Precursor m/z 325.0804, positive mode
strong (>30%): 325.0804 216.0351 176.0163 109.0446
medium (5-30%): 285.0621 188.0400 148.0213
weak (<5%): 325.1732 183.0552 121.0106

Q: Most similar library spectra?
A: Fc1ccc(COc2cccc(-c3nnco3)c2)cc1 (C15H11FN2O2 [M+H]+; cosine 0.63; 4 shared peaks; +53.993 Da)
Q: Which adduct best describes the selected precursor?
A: [M+H]+
Q: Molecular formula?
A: C18H13FN2OS
Q: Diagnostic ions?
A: 109.0446 = fluorobenzyl
Q: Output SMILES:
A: N#CCSc1nccc2c(OCc3ccc(F)cc3)cccc12
Q: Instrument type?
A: Orbitrap ID-X
Q: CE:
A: stepped or merged NCE 20/30/45/60
